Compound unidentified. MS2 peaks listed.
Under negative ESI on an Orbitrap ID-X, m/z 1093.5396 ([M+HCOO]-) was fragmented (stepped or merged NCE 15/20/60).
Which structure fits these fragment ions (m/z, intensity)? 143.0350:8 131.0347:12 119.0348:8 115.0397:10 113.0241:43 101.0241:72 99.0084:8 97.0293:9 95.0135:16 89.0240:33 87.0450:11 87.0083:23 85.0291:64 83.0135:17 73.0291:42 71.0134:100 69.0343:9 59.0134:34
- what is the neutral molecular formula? C51H84O22
- Assigned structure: C1(CO)OC(OC2CCC3(C)C(=CCC4C3CCC3(C)C4CC4OC(O)(CCC(C)COC5OC(CO)C(O)C(O)C5O)C(C)C43)C2)C(OC2OC(C)C(O)C(O)C2O)C(O)C1OC1OC(C)C(O)C(O)C1O
- Isolated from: Tribulus terrestris, Trigonella foenum-graecum, Asparagus officinalis and 21 more
